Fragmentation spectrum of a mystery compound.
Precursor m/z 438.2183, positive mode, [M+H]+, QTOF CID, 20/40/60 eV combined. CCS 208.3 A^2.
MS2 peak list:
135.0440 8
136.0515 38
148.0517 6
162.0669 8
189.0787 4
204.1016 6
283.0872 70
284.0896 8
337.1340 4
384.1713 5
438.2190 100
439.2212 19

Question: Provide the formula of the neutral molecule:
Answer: C20H31N5O4S
Question: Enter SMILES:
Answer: CS(=O)(=O)N1CCN(c2ccc(NC(=O)N3CCCC(OCC4CC4)C3)cn2)CC1
